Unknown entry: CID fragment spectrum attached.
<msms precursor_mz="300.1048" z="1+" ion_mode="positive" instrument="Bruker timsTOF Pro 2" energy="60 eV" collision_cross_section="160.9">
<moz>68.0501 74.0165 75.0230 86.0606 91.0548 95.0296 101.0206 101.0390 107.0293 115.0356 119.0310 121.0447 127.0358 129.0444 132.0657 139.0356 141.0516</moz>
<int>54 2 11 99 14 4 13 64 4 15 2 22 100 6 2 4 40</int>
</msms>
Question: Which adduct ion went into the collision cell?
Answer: [M+H]+
Question: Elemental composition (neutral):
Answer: C14H15F2NO4
Question: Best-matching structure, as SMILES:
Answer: O=C(O)C1CC(O)CN1C(=O)CCc1ccc(F)c(F)c1
